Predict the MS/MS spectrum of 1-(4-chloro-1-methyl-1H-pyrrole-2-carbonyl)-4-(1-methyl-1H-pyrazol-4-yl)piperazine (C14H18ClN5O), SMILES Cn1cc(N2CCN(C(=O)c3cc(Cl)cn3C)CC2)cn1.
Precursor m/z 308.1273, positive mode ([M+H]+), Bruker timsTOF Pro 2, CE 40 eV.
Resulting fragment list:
m/z: 78.035, 87.001, 114.011, 142.006
abundance: 4, 6, 14, 100
